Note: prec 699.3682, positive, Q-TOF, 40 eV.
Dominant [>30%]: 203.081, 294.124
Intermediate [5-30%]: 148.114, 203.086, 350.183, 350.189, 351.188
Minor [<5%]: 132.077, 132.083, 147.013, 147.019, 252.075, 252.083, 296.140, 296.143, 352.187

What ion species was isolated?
[2M+H]+
Based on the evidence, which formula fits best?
C21H23N3O2
Best-matching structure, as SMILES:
c1c(C(=O)N(c2ccccc2)C2CC2C)cnc2onc(C(C)(C)C)c12
